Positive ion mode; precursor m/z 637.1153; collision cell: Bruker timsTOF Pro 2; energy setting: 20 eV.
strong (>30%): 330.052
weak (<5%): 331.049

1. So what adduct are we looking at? [2M+Na]+
2. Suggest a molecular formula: C13H13N3O4S
3. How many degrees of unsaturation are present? 9
